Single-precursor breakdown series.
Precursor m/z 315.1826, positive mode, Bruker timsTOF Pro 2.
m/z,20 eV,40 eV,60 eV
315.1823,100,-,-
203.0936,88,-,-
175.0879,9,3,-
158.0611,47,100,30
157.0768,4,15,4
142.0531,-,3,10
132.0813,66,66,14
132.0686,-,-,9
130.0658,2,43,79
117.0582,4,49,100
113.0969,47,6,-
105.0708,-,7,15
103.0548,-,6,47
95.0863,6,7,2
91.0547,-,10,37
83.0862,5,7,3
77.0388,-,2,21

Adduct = [M+H]+
Fragments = 203.0936 C10H11N4O+; 113.0969 C7H13O+; 91.0547 C7H7+; 77.0388 C6H5+
Formula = C17H22N4O2
Smiles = CCCC1(NC(=O)c2cn(-c3ccc(C)cc3)nn2)CCOC1
Name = 1-(4-methylphenyl)-N-(3-propyloxolan-3-yl)-1H-1,2,3-triazole-4-carboxamide
